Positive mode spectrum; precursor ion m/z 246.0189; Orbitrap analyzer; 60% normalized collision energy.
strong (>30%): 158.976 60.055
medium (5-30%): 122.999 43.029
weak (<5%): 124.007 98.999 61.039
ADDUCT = [M+H]+
FORMULA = C9H9Cl2N3O
CLASS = Halobenzenes
SMILES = NC(N)=NC(=O)Cc1c(Cl)cccc1Cl
NAME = guanfacine
